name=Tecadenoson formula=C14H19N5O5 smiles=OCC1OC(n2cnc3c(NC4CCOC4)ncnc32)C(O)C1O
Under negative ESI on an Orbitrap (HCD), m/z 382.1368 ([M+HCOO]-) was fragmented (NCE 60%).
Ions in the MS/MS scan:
strong (>30%): 44.9978 174.0780 [C8H8N5-] 204.0884
medium (5-30%): 133.0390 [C5H3N5-] 134.0469 [C5H4N5-] 186.0780 [C9H8N5-]
weak (<5%): 106.0282 107.0360 147.0673 [C7H7N4-]
